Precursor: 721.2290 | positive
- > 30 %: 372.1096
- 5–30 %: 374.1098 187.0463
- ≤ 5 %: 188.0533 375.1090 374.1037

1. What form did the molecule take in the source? [2M+Na]+
2. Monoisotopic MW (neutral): 349.1193
3. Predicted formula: C17H20ClN3O3
4. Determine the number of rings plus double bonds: 9
5. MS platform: Bruker timsTOF Pro 2
6. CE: 40 eV
7. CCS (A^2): 289.8
